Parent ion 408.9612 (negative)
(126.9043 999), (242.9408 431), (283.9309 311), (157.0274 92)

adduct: [M-H]-
formula: C14H11IN4OS
fragments: 126.9043 I-
smiles: n1(Nc2ccc(I)cc2)c(C(C)=O)nnc1-c1cccs1
instrument: Orbitrap ID-X, MSn scans merged into one pseudo-MS2
collision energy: merged NCE 20/30/40/60
